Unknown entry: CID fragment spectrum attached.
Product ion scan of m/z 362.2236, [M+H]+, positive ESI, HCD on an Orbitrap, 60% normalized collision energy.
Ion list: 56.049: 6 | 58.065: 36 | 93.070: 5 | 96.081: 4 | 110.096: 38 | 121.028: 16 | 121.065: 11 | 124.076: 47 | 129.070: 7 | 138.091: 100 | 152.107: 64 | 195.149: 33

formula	C20H28FN3O2
smiles	C1CCN(C2CCN(C(C)C(=O)N(C)Cc3cccc(F)c3)CC2)C1=O
